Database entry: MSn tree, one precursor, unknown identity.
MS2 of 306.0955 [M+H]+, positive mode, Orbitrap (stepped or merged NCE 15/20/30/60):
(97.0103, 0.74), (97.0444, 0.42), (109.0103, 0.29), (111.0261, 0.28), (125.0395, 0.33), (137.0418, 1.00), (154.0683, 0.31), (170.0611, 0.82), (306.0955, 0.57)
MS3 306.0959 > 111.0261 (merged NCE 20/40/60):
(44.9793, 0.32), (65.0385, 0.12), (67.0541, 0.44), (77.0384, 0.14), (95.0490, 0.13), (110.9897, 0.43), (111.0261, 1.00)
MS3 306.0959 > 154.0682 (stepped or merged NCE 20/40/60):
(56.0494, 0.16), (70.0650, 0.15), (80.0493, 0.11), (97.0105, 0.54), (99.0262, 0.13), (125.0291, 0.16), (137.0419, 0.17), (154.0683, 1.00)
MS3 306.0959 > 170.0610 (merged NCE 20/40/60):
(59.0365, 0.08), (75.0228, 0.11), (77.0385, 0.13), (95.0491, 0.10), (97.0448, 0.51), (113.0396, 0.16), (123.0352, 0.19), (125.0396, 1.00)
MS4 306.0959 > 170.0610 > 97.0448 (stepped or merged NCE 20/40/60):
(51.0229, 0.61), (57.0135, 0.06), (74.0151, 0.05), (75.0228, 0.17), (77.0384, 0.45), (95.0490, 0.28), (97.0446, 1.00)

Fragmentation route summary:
C16H17FNO2S+ -(C10H10FNO2)-> C6H7S+
C16H17FNO2S+ -(C8H5FO2)-> C8H12NS+
C16H17FNO2S+ -(C8H8S)-> C8H9FNO2+ -(C2H3NO2)-> C6H6F+
Q: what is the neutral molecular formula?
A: C16H16FNO2S
Q: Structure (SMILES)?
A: O=C(COc1ccccc1F)NCC1(c2cccs2)CC1
